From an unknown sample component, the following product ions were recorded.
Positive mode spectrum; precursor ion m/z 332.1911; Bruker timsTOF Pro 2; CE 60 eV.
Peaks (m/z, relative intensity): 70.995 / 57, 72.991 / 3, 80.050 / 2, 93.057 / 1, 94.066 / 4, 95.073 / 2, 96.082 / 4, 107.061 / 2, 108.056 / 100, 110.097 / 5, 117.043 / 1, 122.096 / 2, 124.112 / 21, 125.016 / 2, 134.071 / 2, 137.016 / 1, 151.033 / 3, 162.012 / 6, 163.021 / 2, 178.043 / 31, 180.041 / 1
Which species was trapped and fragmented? [M+H]+
What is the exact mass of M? 331.1831
Formula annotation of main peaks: 178.043 C8H8N3S+; 162.012 C7H4N3S+; 124.112 C8H14N+; 110.097 C7H12N+; 96.082 C6H10N+; 94.066 C6H8N+
Going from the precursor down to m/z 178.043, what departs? C9H18N2
Give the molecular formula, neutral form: C17H25N5S
Substructure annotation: tertiary amine, piperidine, pyrrolidine, pyrazole, thiazole
Write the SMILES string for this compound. C1CC2(CCCN(C)C2)CN1Cc1csc(-c2cnn(C)c2)n1
Name: 7-methyl-2-{[2-(1-methyl-1H-pyrazol-4-yl)-1,3-thiazol-4-yl]methyl}-2,7-diazaspiro[4.5]decane
